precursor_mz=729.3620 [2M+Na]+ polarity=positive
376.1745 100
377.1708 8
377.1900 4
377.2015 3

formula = C19H23N5O2
fragments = 376.1745 C19H23N5NaO2+
instrument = Bruker timsTOF Pro 2
collision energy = 20/40/60 eV combined
